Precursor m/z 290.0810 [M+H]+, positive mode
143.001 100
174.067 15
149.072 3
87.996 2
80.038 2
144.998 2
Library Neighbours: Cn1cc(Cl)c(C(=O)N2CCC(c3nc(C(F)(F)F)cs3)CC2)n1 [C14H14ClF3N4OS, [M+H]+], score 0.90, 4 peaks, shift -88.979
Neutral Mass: 289.0730
Candidate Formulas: C13H12ClN5O (+2.4 ppm), C8H20NO6PS (-4.1 ppm), C14H7N7O (+8.7 ppm); 48 CHNOPSFCl formulas within 10 ppm
Formula: C13H12ClN5O
Precursor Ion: C13H13ClN5O+
Fragments: 174.067 C9H8N3O+; 143.001 C5H4ClN2O+
Smiles: Cn1ncc(Cl)c1C(=O)Nc1nc2ccccc2n1C
Instrument: Bruker timsTOF Pro 2
Collision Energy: 40 eV
Ccs: 161.5
